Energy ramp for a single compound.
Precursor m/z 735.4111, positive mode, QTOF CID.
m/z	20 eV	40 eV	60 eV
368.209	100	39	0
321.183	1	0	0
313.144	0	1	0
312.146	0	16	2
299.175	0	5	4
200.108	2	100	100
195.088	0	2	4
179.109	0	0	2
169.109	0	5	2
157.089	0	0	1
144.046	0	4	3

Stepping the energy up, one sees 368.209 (C20H26N5O2+) lose its lead to 200.108 (C13H14NO+).
Q: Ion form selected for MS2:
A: [2M+H]+
Q: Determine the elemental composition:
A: C20H25N5O2
Q: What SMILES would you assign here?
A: O=C(c1cc2ccc(C(C)(C)C)cc2[nH]1)N1CCOC(Cn2ccnn2)C1
